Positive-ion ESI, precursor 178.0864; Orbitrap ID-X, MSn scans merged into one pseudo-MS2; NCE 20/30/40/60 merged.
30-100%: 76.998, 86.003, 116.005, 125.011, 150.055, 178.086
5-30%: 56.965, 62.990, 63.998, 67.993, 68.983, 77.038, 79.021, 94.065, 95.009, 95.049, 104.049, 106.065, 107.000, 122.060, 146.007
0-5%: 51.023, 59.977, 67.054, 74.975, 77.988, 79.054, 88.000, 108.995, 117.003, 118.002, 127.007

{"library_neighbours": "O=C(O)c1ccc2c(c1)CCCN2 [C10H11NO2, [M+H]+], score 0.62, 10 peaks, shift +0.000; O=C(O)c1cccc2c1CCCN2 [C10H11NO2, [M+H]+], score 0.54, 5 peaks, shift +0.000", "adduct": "[M+H-H2O]+", "candidate_formulas": "C10H13NO3 (+0.7 ppm), C8H15F2NS (+1.9 ppm)", "formula": "C10H13NO3", "precursor_ion": "C10H12NO2+", "fragments": "150.055 C8H8NO2+; 122.060 C7H8NO+; 106.065 C7H8N+; 104.049 C7H6N+; 94.065 C6H8N+", "groups": "carboxylic acid, tertiary amine, pyrrolidine, furan", "smiles": "O=C(O)c1ccc(CN2CCCC2)o1"}
